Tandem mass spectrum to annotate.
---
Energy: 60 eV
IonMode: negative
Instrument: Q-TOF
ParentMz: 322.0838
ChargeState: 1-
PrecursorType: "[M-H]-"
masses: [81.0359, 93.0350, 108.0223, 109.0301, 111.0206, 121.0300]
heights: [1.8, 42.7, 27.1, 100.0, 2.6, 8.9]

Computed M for [M-H]-: 322.0838 + 1.0073 = 323.0911
63 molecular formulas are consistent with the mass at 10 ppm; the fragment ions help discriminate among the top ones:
C10H13N9O2S -0.7 ppm, 100%
C17H13N3O4 +1.5 ppm, 100%
C11H19Cl2N5O2 -1.6 ppm, 100%
C14H14FN3O5 -2.1 ppm, 100%
C9H17N5O6S +3.5 ppm, 100%
Candidate C17H13N3O4 preferred (+1.5 ppm, RDBE 13); candidates such as C10H13N9O2S achieve the same coverage only with more heteroatom kinds.
Fragment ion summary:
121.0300 C7H5O2-, loss of C10H7N3O2
109.0301 C6H5O2-, loss of C11H7N3O2
108.0223 C4H2N3O-, loss of C13H10O3
93.0350 C6H5O-, loss of C11H7N3O3
Putative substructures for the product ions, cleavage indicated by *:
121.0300 *COc1ccccc1O*
109.0301 *Oc1ccccc1O*
Structure: O=C(Nc1nonc1-c1ccccc1)C1COc2ccccc2O1 (C17H13N3O4).
